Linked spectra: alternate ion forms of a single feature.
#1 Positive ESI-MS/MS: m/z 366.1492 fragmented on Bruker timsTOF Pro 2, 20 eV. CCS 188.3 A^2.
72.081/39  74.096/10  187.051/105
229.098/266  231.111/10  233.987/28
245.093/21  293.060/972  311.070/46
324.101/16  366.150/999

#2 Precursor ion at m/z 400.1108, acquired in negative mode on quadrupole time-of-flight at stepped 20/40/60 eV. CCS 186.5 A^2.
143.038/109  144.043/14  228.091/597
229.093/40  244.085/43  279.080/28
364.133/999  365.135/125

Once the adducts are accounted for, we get 365.1419 from 366.1492 as [M+H]+, 365.1414 from 400.1108 as [M+Cl]-.
- Best-fit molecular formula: C17H23N3O4S
- Major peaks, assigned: from the [M+Cl]- precursor, 364.133 C17H22N3O4S-
- Report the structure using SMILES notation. CCN(CC)S(=O)(=O)c1ccc2nc(O)cc(C(=O)NC(C)C)c2c1
- State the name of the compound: 6-(diethylsulfamoyl)-2-hydroxy-N-(propan-2-yl)quinoline-4-carboxamide
